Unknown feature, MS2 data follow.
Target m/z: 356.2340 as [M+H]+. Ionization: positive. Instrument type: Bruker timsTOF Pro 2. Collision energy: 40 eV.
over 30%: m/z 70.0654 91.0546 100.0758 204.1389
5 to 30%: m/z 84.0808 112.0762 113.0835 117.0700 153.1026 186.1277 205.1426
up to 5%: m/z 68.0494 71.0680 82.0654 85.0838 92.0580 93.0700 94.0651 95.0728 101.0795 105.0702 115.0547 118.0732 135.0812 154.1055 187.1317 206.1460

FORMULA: C21H29N3O2
GROUPS: alcohol, tertiary amine, benzene ring, pyridine, pyrrolidine
SMILES: c1ccccc1CC(O)CN1CCC(Oc2ccnc(CN(C)C)c2)C1
